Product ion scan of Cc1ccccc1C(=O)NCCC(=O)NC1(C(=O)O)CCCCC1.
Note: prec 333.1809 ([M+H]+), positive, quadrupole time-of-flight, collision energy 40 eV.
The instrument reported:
strong (>30%): 119.0498 [C8H7O+]
medium (5-30%): 91.0547 [C7H7+] 98.0969 [C6H12N+]
weak (<5%): 190.0867 [C11H12NO2+]
